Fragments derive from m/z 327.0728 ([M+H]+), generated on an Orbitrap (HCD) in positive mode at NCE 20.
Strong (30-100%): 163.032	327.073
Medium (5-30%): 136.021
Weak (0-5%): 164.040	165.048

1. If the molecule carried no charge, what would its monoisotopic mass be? 326.0660
2. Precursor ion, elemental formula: C16H15N4S2+
3. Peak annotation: 163.032 C8H7N2S+; 136.021 C7H6NS+
4. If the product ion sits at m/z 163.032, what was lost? C8H8N2S
5. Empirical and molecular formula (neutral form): C16H14N4S2
6. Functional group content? thioether, benzene ring
7. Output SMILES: c1ccc2c(c1)N=C(NNC1=Nc3ccccc3SC1)CS2
